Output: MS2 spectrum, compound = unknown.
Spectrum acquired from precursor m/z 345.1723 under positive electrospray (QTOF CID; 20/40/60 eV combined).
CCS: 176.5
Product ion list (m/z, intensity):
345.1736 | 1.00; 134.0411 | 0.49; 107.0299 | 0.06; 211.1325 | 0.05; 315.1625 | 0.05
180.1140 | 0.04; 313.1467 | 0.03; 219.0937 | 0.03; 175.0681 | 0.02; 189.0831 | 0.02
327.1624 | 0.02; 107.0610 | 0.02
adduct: [M+H]+
formula: C18H21FN4O2
smiles: COCCn1cc(C2OCCC2NCc2ccc(F)c(C#N)c2)cn1
